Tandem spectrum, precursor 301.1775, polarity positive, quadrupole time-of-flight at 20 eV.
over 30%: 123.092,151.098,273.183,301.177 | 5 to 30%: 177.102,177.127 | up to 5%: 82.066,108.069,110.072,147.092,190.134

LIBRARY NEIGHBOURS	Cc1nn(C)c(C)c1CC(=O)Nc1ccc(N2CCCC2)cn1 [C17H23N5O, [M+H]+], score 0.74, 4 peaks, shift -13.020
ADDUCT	[M+H]+
CANDIDATE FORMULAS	C15H20N6O (+1.2 ppm), C12H21FN6O2 (-2.6 ppm), C14H24N2O5 (+5.7 ppm); 21 CHNOPSFCl formulas within 10 ppm
FORMULA	C15H20N6O
SMILES	Cc1nnc2n1CC(C(=O)Nc1ccncc1CC)N(C)C2
